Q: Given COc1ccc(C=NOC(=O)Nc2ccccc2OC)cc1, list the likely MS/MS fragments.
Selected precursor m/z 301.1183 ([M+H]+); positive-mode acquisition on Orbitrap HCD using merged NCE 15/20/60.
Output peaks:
  pico 80.049 intens. 64 (C5H6N+)
  pico 92.025 intens. 191 (C6H4O+)
  pico 95.049 intens. 356 (C6H7O+)
  pico 105.044 intens. 66
  pico 109.052 intens. 549 (C6H7NO+)
  pico 124.076 intens. 1000 (C7H10NO+)
  pico 125.060 intens. 66
  pico 134.060 intens. 760 (C8H8NO+)
